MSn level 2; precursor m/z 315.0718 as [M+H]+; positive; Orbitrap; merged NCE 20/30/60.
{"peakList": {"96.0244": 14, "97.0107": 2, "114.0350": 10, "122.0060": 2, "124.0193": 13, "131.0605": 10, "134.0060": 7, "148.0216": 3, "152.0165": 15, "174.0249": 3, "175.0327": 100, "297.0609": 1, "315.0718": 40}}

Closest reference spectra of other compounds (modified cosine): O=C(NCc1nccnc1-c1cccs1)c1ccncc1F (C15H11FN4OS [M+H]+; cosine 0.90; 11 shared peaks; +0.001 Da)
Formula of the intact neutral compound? C15H11FN4OS
Major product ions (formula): 175.0327 C9H7N2S+; 124.0193 C6H3FNO+; 96.0244 C5H3FN+
How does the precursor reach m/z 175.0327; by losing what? C6H5FN2O
SMILES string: O=C(NCc1nccnc1-c1ccsc1)c1cncc(F)c1
